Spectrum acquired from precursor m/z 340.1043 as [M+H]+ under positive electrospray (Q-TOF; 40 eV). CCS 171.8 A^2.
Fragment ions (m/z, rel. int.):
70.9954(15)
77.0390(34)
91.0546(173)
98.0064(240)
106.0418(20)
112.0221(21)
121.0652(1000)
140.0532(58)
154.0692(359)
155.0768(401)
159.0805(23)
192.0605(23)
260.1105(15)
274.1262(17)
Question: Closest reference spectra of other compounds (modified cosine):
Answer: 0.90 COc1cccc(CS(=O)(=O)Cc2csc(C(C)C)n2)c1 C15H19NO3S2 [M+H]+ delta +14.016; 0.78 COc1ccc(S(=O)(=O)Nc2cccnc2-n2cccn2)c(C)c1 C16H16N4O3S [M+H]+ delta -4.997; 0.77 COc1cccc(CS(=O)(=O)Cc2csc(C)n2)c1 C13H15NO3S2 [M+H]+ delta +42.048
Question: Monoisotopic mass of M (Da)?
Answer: 339.0963
Question: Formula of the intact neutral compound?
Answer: C16H21NO3S2
Question: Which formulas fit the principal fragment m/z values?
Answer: 155.0768 C8H13NS+, 154.0692 C8H12NS+, 121.0652 C8H9O+, 98.0064 C4H4NS+, 91.0546 C7H7+
Question: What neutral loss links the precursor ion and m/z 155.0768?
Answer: C8H9O3S
Question: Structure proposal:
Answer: COc1cccc(CS(=O)(=O)Cc2csc(C(C)(C)C)n2)c1
